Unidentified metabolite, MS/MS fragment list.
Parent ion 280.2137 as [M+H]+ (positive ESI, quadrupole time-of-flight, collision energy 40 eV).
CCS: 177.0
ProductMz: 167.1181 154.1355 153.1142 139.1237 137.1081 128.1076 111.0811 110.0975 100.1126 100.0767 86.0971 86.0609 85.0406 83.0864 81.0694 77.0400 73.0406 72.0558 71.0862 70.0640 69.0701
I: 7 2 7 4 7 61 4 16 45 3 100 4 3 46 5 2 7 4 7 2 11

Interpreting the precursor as [M+H]+ gives M = 280.2137 - 1.0073, i.e. 279.2064 Da.
How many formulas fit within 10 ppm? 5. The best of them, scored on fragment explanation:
C14H25N5O +1.8 ppm, 88%
C11H26FN5O2 -2.3 ppm, 82%
C12H30N3O2P -4.1 ppm, 80%
C13H29NO5 +6.6 ppm, 44%
Taking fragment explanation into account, C14H25N5O ranks highest (+1.8 ppm; RDBE 5).
Interpretation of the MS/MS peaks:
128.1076 C7H14NO+, loss of C7H12N4
110.0975 C7H12N+, loss of C7H14N4O
100.1126 C6H14N+, loss of C8H12N4O
86.0971 C5H12N+, loss of C9H14N4O
83.0864 C6H11+, loss of C8H15N5O
71.0862 C5H11+, loss of C9H15N5O
69.0701 C5H9+, loss of C9H17N5O
Likely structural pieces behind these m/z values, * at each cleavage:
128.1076 *CC(=O)NC(CC)CC
86.0971 *NC(CC)CC
83.0864 *C1CCCCC1
71.0862 *C(CC)CC
The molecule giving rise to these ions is CCC(CC)NC(=O)Cn1nnnc1C1CCCCC1 (C14H25N5O).
